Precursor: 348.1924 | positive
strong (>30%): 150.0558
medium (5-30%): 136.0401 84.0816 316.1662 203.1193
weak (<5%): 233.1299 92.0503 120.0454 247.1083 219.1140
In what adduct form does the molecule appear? [M+H]+
Monoisotopic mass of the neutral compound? 347.1845
Which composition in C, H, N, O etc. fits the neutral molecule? C18H25N3O4
For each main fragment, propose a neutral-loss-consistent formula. 150.0558 C8H8NO2+, 136.0401 C7H6NO2+, 84.0816 C5H10N+
Identify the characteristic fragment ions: 84.0816 = tetrahydropyridinium (piperidine type)
Output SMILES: COc1nc(C)ccc1C(=O)N1CCCCC1C(=O)N1CCOCC1
Compound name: 4-[1-(2-methoxy-6-methylpyridine-3-carbonyl)piperidine-2-carbonyl]morpholine
Which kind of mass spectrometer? Bruker timsTOF Pro 2
Collision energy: 40 eV
Collision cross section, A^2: 183.6
